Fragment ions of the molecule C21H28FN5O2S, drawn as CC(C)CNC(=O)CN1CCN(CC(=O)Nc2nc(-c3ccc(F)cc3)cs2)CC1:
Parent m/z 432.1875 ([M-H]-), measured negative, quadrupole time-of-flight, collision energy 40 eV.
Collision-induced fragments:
intense: 193.024 [C9H6FN2S-], 280.178, 432.187 [C21H27FN5O2S-]
moderate: 192.016 [C9H5FN2S-]
faint: 71.991, 303.072 [C14H12FN4OS-], 319.104 [C15H16FN4OS-], 333.119 [C16H18FN4OS-]
Collision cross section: 207.4
